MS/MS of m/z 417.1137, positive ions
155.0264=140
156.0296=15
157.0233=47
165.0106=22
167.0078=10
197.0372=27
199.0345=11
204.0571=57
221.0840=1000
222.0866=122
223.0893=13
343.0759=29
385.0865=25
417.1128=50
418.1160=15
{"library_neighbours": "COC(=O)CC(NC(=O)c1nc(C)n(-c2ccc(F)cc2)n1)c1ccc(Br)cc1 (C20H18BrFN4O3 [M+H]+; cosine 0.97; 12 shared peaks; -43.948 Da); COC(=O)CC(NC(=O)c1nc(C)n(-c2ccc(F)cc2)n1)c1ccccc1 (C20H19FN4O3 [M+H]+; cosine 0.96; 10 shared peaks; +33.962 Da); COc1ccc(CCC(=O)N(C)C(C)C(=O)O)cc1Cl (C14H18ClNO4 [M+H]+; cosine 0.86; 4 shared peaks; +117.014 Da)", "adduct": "[M+H]+", "formula": "C20H18ClFN4O3", "precursor_ion": "C20H19ClFN4O3+", "fragments": "155.0264 C8H8ClO+", "smiles": "COC(=O)CC(NC(=O)c1nc(C)n(-c2ccc(F)cc2)n1)c1ccc(Cl)cc1", "instrument": "Bruker timsTOF Pro 2", "collision_energy": "20 eV", "ccs": "204.8"}
